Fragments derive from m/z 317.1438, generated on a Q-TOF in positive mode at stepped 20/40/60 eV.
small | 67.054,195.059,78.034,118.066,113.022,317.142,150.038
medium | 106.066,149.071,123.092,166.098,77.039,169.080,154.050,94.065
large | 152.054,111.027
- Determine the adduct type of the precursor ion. [M+H]+
- Determine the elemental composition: C16H20N4OS
- Proposed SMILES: Cc1nc2c(s1)C(NC(=O)NCCc1ccccn1)CCC2
- Identify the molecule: 3-(2-methyl-4,5,6,7-tetrahydro-1,3-benzothiazol-7-yl)-1-[2-(pyridin-2-yl)ethyl]urea
